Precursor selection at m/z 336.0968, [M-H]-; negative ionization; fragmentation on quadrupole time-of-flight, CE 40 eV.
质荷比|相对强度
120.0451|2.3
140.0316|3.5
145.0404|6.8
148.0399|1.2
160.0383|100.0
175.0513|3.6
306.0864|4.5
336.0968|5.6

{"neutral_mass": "337.1038", "formula": "C16H14F3N3O2", "neutral_losses": "CH2O (formaldehyde) to 306.0864", "smiles": "Cc1ncc(C(F)(F)F)cc1C(=O)Nc1cnc2c(c1)COCC2"}
